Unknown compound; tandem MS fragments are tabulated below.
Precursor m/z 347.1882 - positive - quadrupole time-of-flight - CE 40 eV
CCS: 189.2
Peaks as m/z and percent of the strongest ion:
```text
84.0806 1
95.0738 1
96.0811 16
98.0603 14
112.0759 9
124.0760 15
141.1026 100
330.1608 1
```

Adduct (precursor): [M+H]+
Formula: C18H23FN4O2
Which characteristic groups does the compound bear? amide, tertiary amine, nitrile, benzene ring, piperidine, aryl fluoride
Molecular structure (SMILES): CCN(Cc1ccc(C#N)cc1F)C(=O)CN1CCC(C(N)=O)CC1
